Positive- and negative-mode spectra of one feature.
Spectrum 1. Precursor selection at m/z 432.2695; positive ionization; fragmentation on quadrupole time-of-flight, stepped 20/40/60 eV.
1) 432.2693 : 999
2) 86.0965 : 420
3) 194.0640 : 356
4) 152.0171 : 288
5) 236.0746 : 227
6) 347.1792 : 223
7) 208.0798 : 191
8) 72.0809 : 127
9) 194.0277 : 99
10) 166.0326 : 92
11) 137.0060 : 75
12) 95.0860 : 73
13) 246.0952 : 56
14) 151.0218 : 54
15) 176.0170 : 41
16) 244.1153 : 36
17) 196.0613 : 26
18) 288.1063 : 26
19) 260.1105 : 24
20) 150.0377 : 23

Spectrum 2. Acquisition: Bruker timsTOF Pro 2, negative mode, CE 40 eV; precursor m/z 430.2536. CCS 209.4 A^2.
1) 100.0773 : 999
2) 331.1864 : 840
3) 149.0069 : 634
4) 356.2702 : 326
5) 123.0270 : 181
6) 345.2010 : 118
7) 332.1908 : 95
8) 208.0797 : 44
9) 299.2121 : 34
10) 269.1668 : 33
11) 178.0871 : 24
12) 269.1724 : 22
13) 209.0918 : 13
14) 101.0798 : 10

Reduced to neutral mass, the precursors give 431.2622 from 432.2695 as [M+H]+; 431.2609 from 430.2536 as [M-H]-.
Based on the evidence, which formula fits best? C24H37N3O2S. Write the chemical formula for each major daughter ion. from the [M-H]- precursor, 345.2010 C20H29N2OS-; 331.1864 C19H27N2OS-; 149.0069 C8H5OS-; 123.0270 C7H7S-; 100.0773 C5H10NO-. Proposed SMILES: CC(C)NC(=O)CSc1ccccc1C(=O)NCC1(N2CCCCC2)CCCCC1.
